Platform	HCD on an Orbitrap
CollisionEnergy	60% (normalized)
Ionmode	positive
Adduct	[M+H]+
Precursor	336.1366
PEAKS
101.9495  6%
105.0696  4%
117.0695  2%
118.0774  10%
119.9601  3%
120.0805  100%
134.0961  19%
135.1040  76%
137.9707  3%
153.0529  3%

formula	C16H21N3O3S
smiles	CNC(=O)c1cc(S(=O)(=O)N(C)c2cccc(C)c2C)cn1C
